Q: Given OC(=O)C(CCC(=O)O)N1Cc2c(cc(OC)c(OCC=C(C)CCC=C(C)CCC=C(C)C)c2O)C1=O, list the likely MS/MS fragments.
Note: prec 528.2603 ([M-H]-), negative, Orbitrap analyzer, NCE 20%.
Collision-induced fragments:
peak 220.0610 / 5 (C11H10NO4-), peak 221.0315 / 3, peak 235.0838 / 4, peak 239.0788 / 2, peak 279.0734 / 100 (C13H13NO6-), peak 311.0634 / 4 (C13H13NO8-), peak 528.2589 / 3 (C29H38NO8-)
